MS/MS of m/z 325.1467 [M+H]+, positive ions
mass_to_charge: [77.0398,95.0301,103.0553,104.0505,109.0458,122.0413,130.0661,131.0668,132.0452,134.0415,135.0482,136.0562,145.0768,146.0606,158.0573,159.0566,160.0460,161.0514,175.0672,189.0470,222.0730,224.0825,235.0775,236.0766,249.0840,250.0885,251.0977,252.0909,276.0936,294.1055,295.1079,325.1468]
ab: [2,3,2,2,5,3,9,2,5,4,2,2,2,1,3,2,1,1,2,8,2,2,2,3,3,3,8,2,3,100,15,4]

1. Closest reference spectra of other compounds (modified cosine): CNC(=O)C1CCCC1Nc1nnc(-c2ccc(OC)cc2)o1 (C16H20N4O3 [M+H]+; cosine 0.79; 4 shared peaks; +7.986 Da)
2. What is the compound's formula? C18H17FN4O
3. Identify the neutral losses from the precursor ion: CH5N (methylamine) to 294.1055
4. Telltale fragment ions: 109.0458 = fluorobenzyl
5. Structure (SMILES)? CNCc1cccc(NC(=O)c2ccn(-c3ccc(F)cc3)n2)c1
6. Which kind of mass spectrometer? Bruker timsTOF Pro 2
7. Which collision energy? 20/40/60 eV combined
8. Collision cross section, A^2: 192.4
